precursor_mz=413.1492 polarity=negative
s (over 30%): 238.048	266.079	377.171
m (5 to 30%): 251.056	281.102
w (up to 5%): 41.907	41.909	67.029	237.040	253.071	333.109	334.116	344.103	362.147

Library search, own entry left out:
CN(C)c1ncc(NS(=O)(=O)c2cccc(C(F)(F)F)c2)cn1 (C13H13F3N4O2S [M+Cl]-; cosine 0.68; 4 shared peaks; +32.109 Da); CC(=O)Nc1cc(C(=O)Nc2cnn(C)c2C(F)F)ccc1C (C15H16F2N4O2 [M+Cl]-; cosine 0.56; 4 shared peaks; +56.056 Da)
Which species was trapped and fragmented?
[M+Cl]-
Monoisotopic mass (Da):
378.1804
What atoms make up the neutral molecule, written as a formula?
C20H22N6O2
Exercise: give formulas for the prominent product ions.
377.171 C20H21N6O2-, 281.102 C15H13N4O2-, 251.056 C13H7N4O2-
Neutral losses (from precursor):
ClH (hydrogen chloride) to 377.171
RDBE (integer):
13
Any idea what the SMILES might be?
CCn1nccc1C(=O)Nc1cc(-c2cc3c(OC)cccc3n2CC)[nH]n1
Instrument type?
Orbitrap ID-X
Which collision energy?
stepped or merged NCE 15/20/60
